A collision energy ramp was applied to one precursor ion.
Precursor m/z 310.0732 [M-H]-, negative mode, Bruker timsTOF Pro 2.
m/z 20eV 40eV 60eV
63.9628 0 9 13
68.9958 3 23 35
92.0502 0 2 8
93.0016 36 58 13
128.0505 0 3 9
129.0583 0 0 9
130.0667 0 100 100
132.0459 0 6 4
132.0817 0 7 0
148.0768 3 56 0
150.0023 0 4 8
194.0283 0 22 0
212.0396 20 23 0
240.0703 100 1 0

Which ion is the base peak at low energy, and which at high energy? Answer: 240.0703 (C11H14NO3S-) and 130.0667 (C9H8N-), respectively.
1. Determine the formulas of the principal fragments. 240.0703 C11H14NO3S-, 212.0396 C9H10NO3S-, 194.0283 C9H8NO2S-, 148.0768 C9H10NO-, 130.0667 C9H8N-, 93.0016 C2H5O2S-, 68.9958 CF3-, 63.9628 O2S-
2. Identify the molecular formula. C12H16F3NO3S
3. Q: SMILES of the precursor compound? c1cccc(S(=O)(=O)CC)c1NCC(C)(O)C(F)(F)F
4. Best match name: 3-{[2-(ethanesulfonyl)phenyl]amino}-1,1,1-trifluoro-2-methylpropan-2-ol
